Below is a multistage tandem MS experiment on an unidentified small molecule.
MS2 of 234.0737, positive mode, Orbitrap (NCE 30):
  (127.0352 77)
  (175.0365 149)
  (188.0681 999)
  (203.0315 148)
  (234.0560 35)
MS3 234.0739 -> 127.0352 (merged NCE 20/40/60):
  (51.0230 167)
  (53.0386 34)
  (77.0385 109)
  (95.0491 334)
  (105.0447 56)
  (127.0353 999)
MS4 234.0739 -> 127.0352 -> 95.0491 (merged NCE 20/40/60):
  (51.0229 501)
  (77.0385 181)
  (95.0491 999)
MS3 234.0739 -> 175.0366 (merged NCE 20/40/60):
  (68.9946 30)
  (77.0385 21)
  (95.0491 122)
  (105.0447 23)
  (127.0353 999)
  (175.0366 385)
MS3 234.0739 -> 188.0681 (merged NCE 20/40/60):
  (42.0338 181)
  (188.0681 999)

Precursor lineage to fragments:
C10H11F3NO2+ -(C3H6FNO2)-> C7H5F2+
C10H11F3NO2+ -(C2H5NO)-> C8H6F3O+
C10H11F3NO2+ -(CH2O2)-> C9H9F3N+
{"adduct": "[M+H]+", "formula": "C10H10F3NO2", "smiles": "CNC(C(=O)O)c1ccc(C(F)(F)F)cc1"}
